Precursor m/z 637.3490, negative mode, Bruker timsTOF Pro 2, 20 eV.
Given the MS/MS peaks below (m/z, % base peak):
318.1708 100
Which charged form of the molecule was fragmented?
[2M-H]-
Q: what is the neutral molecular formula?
C18H25NO4
Precursor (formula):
C36H49N2O8-
Assigned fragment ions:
318.1708 C18H24NO4-
